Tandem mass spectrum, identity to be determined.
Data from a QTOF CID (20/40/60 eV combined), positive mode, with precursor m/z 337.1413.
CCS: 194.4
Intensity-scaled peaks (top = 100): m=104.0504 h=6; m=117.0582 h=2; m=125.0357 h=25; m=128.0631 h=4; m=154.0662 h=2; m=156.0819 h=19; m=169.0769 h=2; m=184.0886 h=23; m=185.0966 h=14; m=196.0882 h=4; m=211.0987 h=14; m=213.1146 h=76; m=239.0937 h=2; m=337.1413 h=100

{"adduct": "[M+H]+", "neutral_mass": "336.1335", "fragments": "213.1146 C12H13N4+; 184.0886 C11H10N3+; 125.0357 C5H5N2O2+", "formula": "C17H16N6O2", "rdbe": "13", "smiles": "Cn1cc(C(=O)N2CCc3nnc(-c4ccncc4)cc3C2)[nH]c1=O"}
